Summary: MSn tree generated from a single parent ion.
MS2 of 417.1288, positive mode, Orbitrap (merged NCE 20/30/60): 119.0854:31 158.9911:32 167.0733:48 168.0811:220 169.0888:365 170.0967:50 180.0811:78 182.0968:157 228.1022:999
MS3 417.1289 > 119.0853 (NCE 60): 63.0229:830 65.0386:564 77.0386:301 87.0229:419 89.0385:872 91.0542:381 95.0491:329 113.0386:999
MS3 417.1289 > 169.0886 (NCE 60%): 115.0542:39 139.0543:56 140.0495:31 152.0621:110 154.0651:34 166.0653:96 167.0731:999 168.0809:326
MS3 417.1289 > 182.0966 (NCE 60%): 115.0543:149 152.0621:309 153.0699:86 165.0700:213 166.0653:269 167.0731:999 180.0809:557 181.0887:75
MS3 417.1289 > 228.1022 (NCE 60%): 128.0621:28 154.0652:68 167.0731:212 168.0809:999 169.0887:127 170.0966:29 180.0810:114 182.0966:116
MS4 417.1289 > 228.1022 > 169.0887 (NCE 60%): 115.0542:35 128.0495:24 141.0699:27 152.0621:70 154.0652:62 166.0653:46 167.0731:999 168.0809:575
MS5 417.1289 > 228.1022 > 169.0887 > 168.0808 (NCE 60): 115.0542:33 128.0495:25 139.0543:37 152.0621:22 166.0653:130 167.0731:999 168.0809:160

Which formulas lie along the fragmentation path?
C21H22FN2O4S+ -(C8H10FNO4S)-> C13H12N+
C21H22FN2O4S+ -(C7H8FNO2S)-> C14H14NO2+ -(C2H3O2)-> C12H11N+ -(H)-> C12H10N+
Q: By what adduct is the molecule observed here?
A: [M+H]+
Q: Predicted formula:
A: C21H21FN2O4S
Q: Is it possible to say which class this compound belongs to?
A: Organoheterocyclic compounds > Indoles and derivatives > Carbazoles
Q: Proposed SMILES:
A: CN(C1CCc2c(c3ccccc3n2CC(=O)O)C1)S(=O)(=O)c1ccc(F)cc1
